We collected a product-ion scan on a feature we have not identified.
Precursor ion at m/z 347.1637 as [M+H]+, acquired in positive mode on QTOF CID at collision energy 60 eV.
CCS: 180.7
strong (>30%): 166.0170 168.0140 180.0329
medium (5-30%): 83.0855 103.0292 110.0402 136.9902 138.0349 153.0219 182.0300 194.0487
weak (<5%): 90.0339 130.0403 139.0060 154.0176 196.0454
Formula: C18H23ClN4O
Smiles: N#Cc1cnc(N2CCCN(C(=O)CC3CCCC3)CC2)c(Cl)c1
Name: 5-chloro-6-[4-(2-cyclopentylacetyl)-1,4-diazepan-1-yl]pyridine-3-carbonitrile
